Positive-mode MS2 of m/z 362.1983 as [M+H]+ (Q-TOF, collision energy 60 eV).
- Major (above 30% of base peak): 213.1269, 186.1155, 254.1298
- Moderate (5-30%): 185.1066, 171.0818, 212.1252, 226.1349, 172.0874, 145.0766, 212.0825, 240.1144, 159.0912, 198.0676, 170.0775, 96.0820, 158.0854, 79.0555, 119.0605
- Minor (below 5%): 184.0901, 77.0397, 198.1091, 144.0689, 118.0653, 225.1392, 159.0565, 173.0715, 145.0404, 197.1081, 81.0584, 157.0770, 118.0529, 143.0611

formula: C21H23N5O
smiles: c1nc(-c2ccc(NC(=O)CCC3(CCC#C)N=N3)cc2)n2c1CCCC2
